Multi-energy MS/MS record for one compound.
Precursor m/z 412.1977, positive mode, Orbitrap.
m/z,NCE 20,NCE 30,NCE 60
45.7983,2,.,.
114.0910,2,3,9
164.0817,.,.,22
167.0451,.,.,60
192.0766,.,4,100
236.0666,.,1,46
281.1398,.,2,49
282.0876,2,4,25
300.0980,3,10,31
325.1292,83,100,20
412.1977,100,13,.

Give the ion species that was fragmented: [M+H]+. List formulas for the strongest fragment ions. 325.1292 C17H17N4O3+, 282.0876 C15H12N3O3+, 281.1398 C16H17N4O+. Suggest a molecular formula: C21H25N5O4. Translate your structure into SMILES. Cc1ccc(-n2c(=O)[nH]c3c(C(=O)NCCN4CCOCC4)cn(C)c3c2=O)cc1.
